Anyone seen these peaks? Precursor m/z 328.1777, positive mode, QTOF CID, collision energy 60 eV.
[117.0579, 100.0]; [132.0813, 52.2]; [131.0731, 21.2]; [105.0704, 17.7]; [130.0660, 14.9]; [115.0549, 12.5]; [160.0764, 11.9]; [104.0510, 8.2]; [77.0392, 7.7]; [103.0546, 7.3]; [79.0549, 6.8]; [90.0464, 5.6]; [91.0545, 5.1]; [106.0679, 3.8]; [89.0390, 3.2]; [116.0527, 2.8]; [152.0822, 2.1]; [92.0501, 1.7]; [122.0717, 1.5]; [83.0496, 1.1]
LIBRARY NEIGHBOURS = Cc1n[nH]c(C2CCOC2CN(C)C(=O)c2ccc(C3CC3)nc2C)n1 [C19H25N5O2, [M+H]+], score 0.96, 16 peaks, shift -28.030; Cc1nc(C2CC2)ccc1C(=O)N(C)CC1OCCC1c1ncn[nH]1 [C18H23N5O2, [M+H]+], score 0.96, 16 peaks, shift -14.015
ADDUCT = [M+H]+
FORMULA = C17H21N5O2
SMILES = c1(C2OCCC2CNC(=O)c2ccc(C3CC3)nc2C)ncn[nH]1
